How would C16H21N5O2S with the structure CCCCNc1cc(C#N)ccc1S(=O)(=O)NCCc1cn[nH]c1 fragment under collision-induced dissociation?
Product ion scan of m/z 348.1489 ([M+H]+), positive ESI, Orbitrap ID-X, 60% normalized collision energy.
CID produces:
41.038	141 = C3H5+
43.054	95 = C3H7+
68.049	185
69.044	54 = C3H5N2+
95.060	999 = C5H7N2+
104.049	259 = C7H6N+
105.044	265
112.087	86 = C5H10N3+
117.044	178 = C7H5N2+
122.006	263 = C6H4NS+
131.060	327 = C8H7N2+
134.006	78
137.017	64 = C6H5N2S+
145.040	94
147.055	83
149.017	381 = C7H5N2S+
165.012	157 = C7H5N2OS+
173.017	73 = C9H5N2S+
177.012	580 = C8H5N2OS+
187.033	271
